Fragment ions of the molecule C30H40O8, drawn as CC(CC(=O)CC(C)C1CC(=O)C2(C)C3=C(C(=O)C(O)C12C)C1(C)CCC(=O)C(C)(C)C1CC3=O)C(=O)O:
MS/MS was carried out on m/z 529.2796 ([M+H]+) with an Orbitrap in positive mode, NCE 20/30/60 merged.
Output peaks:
Tall (>30%): 363.1952 [C24H27O3+] 381.2058 [C24H29O4+]. Medium (5-30%): 69.0331 [C4H5O+] 225.0908 [C15H13O2+] 293.1537 [C20H21O2+] 345.1847 [C24H25O2+] 353.2106 [C23H29O3+] 529.2793 [C30H41O8+].
